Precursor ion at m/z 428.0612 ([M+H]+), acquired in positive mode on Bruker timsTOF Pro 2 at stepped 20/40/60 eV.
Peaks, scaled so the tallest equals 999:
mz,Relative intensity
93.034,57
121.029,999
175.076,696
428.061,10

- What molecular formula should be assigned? C20H18BrN3O3
- Compound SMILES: O=C(NCc1noc(-c2cccc(Br)c2)n1)c1ccc(OCC2CC2)cc1
